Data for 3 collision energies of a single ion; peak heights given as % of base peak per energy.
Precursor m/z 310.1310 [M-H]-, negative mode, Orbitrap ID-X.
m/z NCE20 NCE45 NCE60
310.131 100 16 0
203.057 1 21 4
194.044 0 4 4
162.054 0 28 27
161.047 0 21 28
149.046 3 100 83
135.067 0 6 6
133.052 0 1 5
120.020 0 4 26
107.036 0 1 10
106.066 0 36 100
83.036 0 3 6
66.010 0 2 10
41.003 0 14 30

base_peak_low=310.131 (C16H16N5O2-); base_peak_high=106.066 (C7H8N-)
Fragments	203.057 C9H7N4O2-; 162.054 C7H6N4O-; 161.047 C7H5N4O-; 149.046 C6H5N4O-; 120.020 C5H2N3O-; 107.036 C4H3N4-; 106.066 C7H8N-; 41.003 C2HO-
Formula	C16H17N5O2
Smiles	Cc1ccc(NC(=O)CCc2c(C)nc3nc[nH]n3c2=O)cc1
